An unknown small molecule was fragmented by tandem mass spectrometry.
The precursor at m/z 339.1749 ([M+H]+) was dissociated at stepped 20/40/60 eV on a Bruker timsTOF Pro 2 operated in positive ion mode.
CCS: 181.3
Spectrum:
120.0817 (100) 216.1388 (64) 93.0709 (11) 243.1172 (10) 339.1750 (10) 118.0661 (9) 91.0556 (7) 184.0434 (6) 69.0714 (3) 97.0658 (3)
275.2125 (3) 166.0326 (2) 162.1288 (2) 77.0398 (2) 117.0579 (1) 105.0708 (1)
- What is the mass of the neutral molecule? 338.1664
- Formula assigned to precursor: C17H27N2O3S+
- Major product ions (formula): 243.1172 C11H19N2O2S+; 216.1388 C14H18NO+; 184.0434 C8H10NO2S+; 120.0817 C8H10N+; 118.0661 C8H8N+; 93.0709 C7H9+; 91.0556 C7H7+; 69.0714 C5H9+
- Write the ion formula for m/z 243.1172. C11H19N2O2S+
- Which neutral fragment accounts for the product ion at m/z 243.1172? C6H8O
- Identify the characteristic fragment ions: 91.0556 = benzyl/tropylium
- Formula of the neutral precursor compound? C17H26N2O3S
- Hydrogen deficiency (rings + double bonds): 6
- Identify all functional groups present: amide; sulfonamide; benzene ring
- Translate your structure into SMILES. CC(C)NS(=O)(=O)Cc1ccccc1CNC(=O)C1CCCC1
